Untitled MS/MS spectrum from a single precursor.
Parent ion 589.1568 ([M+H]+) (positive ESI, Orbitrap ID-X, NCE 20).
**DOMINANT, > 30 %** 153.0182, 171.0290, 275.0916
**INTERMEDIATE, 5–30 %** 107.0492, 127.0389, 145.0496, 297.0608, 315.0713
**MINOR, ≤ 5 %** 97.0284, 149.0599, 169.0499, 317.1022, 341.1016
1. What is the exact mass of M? 588.1479
2. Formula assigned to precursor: C28H29O14+
3. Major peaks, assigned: 275.0916 C15H15O5+; 171.0290 C7H7O5+; 153.0182 C7H5O4+
4. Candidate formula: C28H28O14
5. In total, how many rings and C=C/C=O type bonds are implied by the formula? 15
6. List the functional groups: ester; ketone; phenol; alcohol; glycoside; benzene ring
7. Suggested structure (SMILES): O=C(OCC1OC(Oc2cc(O)c(C(=O)CCc3ccc(O)cc3)c(O)c2)C(O)C(O)C1O)c1cc(O)c(O)c(O)c1
